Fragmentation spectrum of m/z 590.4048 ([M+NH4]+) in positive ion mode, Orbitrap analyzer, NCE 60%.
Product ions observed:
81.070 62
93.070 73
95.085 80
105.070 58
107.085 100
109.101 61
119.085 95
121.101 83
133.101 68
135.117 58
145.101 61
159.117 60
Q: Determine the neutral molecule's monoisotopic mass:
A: 572.3713
Q: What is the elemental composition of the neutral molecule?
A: C34H52O7
Q: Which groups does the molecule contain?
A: carboxylic acid; ester; alcohol; steroid-type tetracycle
Q: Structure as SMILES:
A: C(=O)(CC(=O)O)OC1CCC2(C)C3=C(CCC2C1(C)C)C1(C)CCC(C(C)CCC(=C)C(C)C(=O)O)C1(C)C(O)C3
Q: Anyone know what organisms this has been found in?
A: Piptoporus betulinus
